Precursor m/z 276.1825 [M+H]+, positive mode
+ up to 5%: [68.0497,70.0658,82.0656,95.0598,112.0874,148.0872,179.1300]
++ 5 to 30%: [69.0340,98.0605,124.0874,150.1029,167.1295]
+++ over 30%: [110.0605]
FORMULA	C14H21N5O
FRAGMENTS	167.1295 C8H15N4+; 150.1029 C8H12N3+; 124.0874 C6H10N3+; 110.0605 C6H8NO+; 98.0605 C5H8NO+
SMILES	CCc1nc2n(n1)CC(NCc1nc(C)c(C)o1)CC2
INSTRUMENT	Bruker timsTOF Pro 2
COLLISION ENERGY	40 eV
CCS	170.2
